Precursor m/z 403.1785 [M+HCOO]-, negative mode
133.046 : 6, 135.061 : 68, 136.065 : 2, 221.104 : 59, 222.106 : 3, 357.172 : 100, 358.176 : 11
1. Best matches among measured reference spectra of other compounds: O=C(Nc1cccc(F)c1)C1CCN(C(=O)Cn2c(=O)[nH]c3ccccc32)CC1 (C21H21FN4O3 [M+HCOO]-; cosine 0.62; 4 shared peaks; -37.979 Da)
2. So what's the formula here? C19H23FN4O2
3. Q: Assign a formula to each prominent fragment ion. 357.172 C19H22FN4O2-; 221.104 C10H13N4O2-; 135.061 C9H8F-
4. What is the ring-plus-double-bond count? 10
5. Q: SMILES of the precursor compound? c1cc(F)cc(C=CCC(=O)NCC2CC(c3nncn3C)CC2O)c1
6. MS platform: Bruker timsTOF Pro 2
7. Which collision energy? stepped 20/40/60 eV
8. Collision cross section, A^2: 191.9
